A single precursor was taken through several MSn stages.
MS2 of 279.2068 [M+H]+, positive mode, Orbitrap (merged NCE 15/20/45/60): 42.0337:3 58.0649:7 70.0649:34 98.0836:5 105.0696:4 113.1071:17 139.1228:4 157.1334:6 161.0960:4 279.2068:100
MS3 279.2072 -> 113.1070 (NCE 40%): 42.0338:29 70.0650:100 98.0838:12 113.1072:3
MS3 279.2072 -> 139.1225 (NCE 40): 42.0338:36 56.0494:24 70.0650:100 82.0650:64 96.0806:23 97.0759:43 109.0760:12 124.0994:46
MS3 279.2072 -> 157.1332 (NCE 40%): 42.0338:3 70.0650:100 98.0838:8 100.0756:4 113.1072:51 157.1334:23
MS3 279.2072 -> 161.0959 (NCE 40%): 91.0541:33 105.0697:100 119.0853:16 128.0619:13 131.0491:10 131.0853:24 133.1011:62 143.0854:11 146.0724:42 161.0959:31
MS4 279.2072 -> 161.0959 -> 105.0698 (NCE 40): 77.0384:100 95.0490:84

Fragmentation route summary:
C16H27N2O2+ -(C10H14O2)-> C6H13N2+
C16H27N2O2+ -(C8H12O2)-> C8H15N2+
C16H27N2O2+ -(C8H10O)-> C8H17N2O+
C16H27N2O2+ -(C5H14N2O)-> C11H13O+ -(C3H4O)-> C8H9+
- Top-ranked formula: C16H26N2O2
- Output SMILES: Cc1cccc(OCC(O)CN2CCN(C)CC2)c1C
